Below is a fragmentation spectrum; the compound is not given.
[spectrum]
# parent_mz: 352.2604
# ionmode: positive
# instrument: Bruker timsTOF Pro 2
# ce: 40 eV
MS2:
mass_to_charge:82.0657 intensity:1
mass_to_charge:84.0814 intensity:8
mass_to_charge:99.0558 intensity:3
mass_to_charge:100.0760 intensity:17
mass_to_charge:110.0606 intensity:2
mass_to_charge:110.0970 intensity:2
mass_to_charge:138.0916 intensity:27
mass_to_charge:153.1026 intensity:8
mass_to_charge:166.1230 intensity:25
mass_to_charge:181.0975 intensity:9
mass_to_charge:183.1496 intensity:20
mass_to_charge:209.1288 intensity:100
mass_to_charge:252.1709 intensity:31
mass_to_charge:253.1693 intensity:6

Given [M+H]+, one obtains M = 352.2604 - 1.0073 = 351.2531 Da.
Against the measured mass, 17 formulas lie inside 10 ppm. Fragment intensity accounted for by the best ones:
C19H33N3O3 +2.7 ppm, 95%
C14H34ClN7O +5.1 ppm, 18%
C12H30FN9O2 +7.0 ppm, 29%
C24H33NO -8.8 ppm, 28%
C19H33N3O3 (+2.7 ppm, RDBE 5) gives the best fit to the product ions.
Fragment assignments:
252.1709 C13H22N3O2+, loss of C6H12O
209.1288 C11H17N2O2+, loss of C8H17NO
183.1496 C10H19N2O+, loss of C9H15NO2
181.0975 C9H13N2O2+, loss of C10H21NO
166.1230 C10H16NO+, loss of C9H18N2O2
138.0916 C8H12NO+, loss of C11H22N2O2
100.0760 C5H10NO+, loss of C14H24N2O2
Structural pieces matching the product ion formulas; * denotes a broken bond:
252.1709 *CCNC(=O)N1CCC(N2CCCCC2=O)CC1
209.1288 *C(=O)N1CCC(N2CCCCC2=O)CC1
183.1496 *N1CCC(N2CCCCC2=O)CC1
166.1230 *CCC(CC*)N1CCCCC1=O
The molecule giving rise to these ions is C1CCC(=O)N(C2CCN(C(=O)NCCOC3CCCCC3)CC2)C1 (C19H33N3O3).
